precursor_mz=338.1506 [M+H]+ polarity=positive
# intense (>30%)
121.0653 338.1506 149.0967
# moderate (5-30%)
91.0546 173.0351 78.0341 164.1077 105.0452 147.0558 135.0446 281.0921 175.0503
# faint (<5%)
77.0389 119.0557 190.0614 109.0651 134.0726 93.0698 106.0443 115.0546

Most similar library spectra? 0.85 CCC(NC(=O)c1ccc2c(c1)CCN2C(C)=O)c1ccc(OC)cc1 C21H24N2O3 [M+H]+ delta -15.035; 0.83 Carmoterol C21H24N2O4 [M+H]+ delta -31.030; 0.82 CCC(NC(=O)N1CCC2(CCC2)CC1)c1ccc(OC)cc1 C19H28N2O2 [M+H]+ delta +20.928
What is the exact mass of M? 337.1426
Possible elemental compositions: C13H24ClF4NO2 (+0.5 ppm), C19H19N3O3 (+2.0 ppm), C11H23F4N3O2S (-4.1 ppm), C19H19F4N (-6.0 ppm); 49 CHNOPSFCl formulas within 10 ppm
MolecularFormula: C19H19N3O3
Any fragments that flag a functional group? 91.0546 = benzyl/tropylium; 77.0389 = phenyl
Best-matching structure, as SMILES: C(C)C(NC(=O)c1cnc2ccccn2c1=O)c1ccc(OC)cc1
Compound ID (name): N-[1-(4-methoxyphenyl)propyl]-4-oxo-4H-pyrido[1,2-a]pyrimidine-3-carboxamide
MS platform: Bruker timsTOF Pro 2
Energy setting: 20/40/60 eV combined
Collision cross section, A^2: 191.5
